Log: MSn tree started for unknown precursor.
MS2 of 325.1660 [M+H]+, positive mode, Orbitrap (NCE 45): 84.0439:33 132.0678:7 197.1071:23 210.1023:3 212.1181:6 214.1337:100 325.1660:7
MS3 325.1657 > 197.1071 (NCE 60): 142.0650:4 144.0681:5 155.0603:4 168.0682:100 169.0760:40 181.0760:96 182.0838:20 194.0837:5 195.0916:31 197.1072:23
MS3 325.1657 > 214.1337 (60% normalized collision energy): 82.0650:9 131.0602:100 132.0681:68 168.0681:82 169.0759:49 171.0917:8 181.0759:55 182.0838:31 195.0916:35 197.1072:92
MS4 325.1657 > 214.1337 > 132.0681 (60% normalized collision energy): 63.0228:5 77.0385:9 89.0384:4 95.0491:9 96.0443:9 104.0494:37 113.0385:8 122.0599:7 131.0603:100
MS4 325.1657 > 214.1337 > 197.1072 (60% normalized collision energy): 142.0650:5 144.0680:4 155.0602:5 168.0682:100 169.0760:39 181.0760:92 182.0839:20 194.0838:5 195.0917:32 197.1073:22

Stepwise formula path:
C18H21N4O2+ -(C5H8N2O2)-> C13H13N2+
C18H21N4O2+ -(C5H5NO2)-> C13H16N3+ -(C5H8N)-> C8H8N2+
C18H21N4O2+ -(C5H5NO2)-> C13H16N3+ -(H3N)-> C13H13N2+
Formula: C18H20N4O2
Smiles: O=C1CCC(C(=O)N2CCC(c3ccc4cccnc4n3)CC2)N1
